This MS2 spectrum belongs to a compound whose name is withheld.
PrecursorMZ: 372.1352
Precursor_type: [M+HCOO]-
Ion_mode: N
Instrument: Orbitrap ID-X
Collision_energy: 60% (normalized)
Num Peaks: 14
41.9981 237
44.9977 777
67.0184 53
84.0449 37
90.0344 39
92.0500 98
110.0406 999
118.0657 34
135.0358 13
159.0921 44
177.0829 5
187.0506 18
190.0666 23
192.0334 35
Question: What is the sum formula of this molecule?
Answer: C18H18FN3O2
Question: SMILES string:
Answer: O=C(Nc1cccc(F)c1)NC1CCCN(c2ccccc2)C1=O
